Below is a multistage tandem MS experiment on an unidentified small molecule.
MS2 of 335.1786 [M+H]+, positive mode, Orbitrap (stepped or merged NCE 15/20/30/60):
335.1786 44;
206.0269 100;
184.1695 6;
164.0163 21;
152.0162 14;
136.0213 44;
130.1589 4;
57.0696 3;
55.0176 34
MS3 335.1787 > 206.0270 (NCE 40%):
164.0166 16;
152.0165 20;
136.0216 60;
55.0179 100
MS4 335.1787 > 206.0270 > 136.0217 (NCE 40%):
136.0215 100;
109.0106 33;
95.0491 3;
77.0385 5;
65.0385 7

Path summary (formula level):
C18H27N2O2S+ -(C8H19N)-> C10H8NO2S+ -(C3H2O2)-> C7H6NS+
Best-fit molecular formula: C18H26N2O2S
Canonical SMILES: CCCCN(CCCC)C(=O)CCn1c(=O)sc2ccccc21
